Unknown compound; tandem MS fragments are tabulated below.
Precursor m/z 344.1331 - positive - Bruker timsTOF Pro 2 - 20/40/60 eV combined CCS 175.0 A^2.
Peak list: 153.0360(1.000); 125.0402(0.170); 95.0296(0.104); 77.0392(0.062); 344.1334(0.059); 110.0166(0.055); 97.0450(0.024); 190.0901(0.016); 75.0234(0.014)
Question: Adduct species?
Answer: [M+H]+
Question: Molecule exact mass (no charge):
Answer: 343.1254
Question: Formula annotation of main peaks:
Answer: 125.0402 C7H6FO+, 110.0166 C6H3FO+, 95.0296 C6H4F+
Question: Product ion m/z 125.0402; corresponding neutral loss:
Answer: C9H17NO3S
Question: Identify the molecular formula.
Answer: C16H22FNO4S
Question: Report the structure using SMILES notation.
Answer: COc1cc(C(=O)N(C)C2CCCCC2S(C)(=O)=O)ccc1F
Question: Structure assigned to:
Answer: 4-fluoro-N-(2-methanesulfonylcyclohexyl)-3-methoxy-N-methylbenzamide
